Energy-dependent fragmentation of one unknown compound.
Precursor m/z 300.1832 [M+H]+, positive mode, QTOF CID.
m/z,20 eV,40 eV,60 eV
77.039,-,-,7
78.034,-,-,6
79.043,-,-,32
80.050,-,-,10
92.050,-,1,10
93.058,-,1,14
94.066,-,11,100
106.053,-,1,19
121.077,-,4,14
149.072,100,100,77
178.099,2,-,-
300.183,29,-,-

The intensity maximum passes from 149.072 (C8H9N2O+) at low energy to 94.066 (C6H8N+) at high energy.
{"fragments": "149.072 C8H9N2O+, 121.077 C7H9N2+, 106.053 C6H6N2+, 94.066 C6H8N+, 93.058 C6H7N+, 92.050 C6H6N+, 80.050 C5H6N+, 79.043 C5H5N+", "formula": "C16H21N5O", "smiles": "CN(C)c1ccc(C(=O)N2CCC(c3nccn3C)C2)cn1"}
